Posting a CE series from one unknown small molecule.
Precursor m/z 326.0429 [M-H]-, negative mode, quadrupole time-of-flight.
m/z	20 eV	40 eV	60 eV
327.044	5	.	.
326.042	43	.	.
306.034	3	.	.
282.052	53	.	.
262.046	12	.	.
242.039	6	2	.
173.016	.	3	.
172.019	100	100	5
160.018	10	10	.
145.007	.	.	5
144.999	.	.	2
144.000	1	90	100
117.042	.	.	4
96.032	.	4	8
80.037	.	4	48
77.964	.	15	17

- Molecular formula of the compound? C10H12F3N3O4S
- Assigned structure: Cc1[nH]ncc1S(=O)(=O)N1CC(C(=O)O)C(C(F)(F)F)C1
